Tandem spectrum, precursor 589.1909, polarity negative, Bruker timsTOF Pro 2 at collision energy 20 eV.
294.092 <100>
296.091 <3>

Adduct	[2M-H]-
Formula	C13H17N3O3S
Precursor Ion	C26H33N6O6S2-
Fragments	294.092 C13H16N3O3S-
